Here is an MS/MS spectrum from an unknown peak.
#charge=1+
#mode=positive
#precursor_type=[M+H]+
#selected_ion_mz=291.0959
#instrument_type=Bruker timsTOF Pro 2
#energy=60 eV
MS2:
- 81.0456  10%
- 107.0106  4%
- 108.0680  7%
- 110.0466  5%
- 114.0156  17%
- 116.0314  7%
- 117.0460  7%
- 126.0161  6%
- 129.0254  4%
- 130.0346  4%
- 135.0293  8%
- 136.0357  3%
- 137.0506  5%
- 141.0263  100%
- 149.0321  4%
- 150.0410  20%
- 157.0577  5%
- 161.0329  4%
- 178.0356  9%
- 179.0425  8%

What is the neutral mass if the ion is [M+H]+? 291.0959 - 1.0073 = 290.0886 Da.
43 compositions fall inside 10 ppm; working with C12H13F3N2O3 (+2.7 ppm; RDBE 6).
Annotated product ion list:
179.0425 C6H6F3N2O+, loss of C6H8O2
178.0356 C6H5F3N2O+, loss of C6H9O2
161.0329 C6H4F3N2+, loss of C6H10O3
150.0410 C5H5F3N2+, loss of C7H9O3
141.0263 C6H3F2N2+, loss of C6H11FO3
135.0293 C5H4F3N+, loss of C7H10NO3
110.0466 C5H6N2O+, loss of C7H8F3O2
Cleavage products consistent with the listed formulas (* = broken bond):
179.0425 *Nc1cc(C(F)(F)F)c[nH]c1=O
178.0356 *Nc1cc(C(F)(F)F)c[nH]c1=O
110.0466 *Nc1cc(*)c[nH]c1=O
With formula C12H13F3N2O3, the structure that explains the spectrum is C(C)(OCC=C)C(=O)Nc1cc(C(F)(F)F)c[nH]c1=O.
